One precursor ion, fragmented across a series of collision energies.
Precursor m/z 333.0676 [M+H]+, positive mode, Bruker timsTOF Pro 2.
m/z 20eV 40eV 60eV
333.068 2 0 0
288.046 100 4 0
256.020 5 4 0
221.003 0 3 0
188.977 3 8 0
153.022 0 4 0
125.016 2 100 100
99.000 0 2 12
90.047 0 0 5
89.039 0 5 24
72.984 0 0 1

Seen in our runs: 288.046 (C12H15ClNO3S+) tops the low-energy scan, 125.016 (C7H6Cl+) tops the high-energy scan.
Formula	C13H17ClN2O4S
Smiles	COC1CC(C(N)=O)N(S(=O)(=O)c2cc(Cl)ccc2C)C1
